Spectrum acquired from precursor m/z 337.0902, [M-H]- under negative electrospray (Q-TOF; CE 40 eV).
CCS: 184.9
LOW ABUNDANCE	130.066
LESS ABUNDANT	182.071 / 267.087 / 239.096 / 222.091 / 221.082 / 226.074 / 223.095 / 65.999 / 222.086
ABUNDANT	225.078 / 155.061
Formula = C15H13F3N4O2
Name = 1-(2-methylphenyl)-5-(3,3,3-trifluoro-2-hydroxypropyl)-1H,4H,5H-pyrazolo[3,4-d]pyrimidin-4-one
Smiles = Cc1ccccc1-n1ncc2c(=O)n(CC(O)C(F)(F)F)cnc21
